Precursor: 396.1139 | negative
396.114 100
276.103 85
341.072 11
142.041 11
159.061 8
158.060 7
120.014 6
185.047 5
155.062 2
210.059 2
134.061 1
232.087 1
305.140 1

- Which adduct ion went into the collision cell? [M-H]-
- From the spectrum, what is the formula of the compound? C19H19N5O3S
- Can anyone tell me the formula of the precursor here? C19H18N5O3S-
- Number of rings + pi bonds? 13
- Present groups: amide, sulfonamide, benzene ring, pyridine, pyrazole
- Putative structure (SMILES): c1(C(=O)Nc2ccn(-c3ccncc3)n2)cc(S(=O)(=O)NC2CC2)ccc1C
- Instrument: Bruker timsTOF Pro 2
- CE: stepped 20/40/60 eV
- Collision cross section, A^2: 199.0
